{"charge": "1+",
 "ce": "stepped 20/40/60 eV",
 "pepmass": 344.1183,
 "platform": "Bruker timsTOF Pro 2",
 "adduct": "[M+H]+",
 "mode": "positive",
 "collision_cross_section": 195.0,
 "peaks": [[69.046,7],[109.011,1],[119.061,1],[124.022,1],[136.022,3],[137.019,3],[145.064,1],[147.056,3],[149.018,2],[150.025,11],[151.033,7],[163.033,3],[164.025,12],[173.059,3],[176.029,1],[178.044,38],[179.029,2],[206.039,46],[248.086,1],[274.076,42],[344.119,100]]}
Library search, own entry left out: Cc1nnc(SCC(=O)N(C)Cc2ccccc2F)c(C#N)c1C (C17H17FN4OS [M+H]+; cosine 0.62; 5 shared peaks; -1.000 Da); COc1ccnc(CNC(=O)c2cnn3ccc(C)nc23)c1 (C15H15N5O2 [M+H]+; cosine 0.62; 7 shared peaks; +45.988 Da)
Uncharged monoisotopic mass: 343.1103
Q: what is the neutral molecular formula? C16H17N5O2S
Proposed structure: CCCC(=O)Nc1nc2ccc(NC(=O)Cn3ccnc3)cc2s1
